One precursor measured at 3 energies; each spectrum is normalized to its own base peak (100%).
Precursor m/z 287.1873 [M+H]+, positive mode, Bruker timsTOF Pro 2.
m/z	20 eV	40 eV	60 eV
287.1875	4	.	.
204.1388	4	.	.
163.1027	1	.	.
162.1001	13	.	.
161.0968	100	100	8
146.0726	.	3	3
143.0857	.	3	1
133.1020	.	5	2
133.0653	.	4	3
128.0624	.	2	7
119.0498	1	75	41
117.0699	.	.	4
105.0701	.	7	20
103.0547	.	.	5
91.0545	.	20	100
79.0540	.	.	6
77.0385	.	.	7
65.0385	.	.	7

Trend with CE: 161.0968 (C11H13O+) dominant early, 91.0545 (C7H7+) dominant late.
{"fragments": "161.0968 C11H13O+; 119.0498 C8H7O+; 105.0701 C8H9+; 91.0545 C7H7+", "formula": "C16H22N4O", "smiles": "CN(Cc1cccc2c1OC(C)(C)C2)Cc1ncnn1C"}
